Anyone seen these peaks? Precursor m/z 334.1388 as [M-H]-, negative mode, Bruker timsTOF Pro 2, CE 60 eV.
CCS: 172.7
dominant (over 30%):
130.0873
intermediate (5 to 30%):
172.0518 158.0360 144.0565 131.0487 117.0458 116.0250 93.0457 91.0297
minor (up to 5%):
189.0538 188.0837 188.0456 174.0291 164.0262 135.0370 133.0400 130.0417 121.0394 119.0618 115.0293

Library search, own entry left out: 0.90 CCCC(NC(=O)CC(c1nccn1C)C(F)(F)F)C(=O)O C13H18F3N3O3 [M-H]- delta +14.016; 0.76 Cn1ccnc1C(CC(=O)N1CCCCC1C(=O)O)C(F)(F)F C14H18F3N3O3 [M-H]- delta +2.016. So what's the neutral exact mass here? 335.1457. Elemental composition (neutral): C14H20F3N3O3. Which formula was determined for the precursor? C14H19F3N3O3-. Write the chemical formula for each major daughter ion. 189.0538 C9H8F3O-; 188.0456 C9H6N3O2-; 130.0873 C6H12NO2-; 117.0458 C7H5N2-; 93.0457 C5H5N2-; 91.0297 C5H3N2-. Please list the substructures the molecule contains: carboxylic acid; amide; imidazole; trifluoromethyl. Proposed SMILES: CC(C)CC(NC(=O)CC(c1nccn1C)C(F)(F)F)C(=O)O.
